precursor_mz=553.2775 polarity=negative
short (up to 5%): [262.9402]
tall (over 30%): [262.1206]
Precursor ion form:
[2M-H]-
Mass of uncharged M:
277.1426
Assigned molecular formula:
C14H19N3O3
Compute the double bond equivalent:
7
Best-matching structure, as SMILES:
COc1cc(=O)[nH]cc1C(=O)NC12CCCC1CNC2
Instrument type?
Bruker timsTOF Pro 2
CE:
stepped 20/40/60 eV
